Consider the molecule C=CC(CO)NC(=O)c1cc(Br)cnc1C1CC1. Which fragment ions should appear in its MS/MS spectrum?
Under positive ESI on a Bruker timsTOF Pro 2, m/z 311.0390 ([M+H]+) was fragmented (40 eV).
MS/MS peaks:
HIGH: m/z 223.9708 [C9H7BrNO+],195.9763 [C8H7BrN+],145.0528 [C9H7NO+],117.0578 [C8H7N+]
MID: m/z 240.9982 [C9H10BrN2O+],222.9871 [C9H8BrN2+],212.9664 [C7H6BrN2O+],199.9707,194.9680 [C8H6BrN+],169.9607 [C6H5BrN+],116.0498 [C8H6N+]
CCS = 164.7
